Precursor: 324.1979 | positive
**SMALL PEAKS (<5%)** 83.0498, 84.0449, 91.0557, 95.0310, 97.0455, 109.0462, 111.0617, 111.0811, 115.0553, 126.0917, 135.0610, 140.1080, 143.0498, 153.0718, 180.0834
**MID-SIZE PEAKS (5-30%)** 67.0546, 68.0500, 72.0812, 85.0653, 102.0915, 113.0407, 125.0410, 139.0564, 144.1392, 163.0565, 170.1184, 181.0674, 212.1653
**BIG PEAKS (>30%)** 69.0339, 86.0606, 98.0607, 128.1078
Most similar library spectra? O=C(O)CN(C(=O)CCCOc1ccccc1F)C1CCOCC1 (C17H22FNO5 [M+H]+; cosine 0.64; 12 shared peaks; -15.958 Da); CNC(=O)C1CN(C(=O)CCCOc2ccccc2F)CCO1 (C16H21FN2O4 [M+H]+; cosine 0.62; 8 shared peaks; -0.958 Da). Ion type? [M+H]+. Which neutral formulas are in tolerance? C18H26FNO3 (+2.9 ppm), C10H25N7O5 (-3.4 ppm), C15H31Cl2N3 (+3.5 ppm), C13H24F3N5O (-8.3 ppm); 19 CHNOPSFCl formulas within 10 ppm. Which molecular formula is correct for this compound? C18H26FNO3. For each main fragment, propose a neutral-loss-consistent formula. 128.1078 C7H14NO+; 125.0410 C7H6FO+; 98.0607 C5H8NO+; 86.0606 C4H8NO+; 69.0339 C4H5O+. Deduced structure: CC(C)N(C(=O)CCCOc1ccccc1F)C1CCOCC1. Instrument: Bruker timsTOF Pro 2. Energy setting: 40 eV. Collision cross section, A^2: 178.4.
